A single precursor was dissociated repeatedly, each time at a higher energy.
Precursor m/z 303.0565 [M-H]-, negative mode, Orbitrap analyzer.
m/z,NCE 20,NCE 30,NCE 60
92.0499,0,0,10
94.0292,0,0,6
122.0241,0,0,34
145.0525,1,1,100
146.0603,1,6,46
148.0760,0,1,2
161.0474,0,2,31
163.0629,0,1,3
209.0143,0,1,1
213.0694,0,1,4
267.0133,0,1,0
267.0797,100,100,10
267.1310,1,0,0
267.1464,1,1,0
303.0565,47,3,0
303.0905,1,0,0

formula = C12H17ClN2O3S
smiles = CC(C)NS(=O)(=O)c1ccc(NC(=O)C(C)Cl)cc1
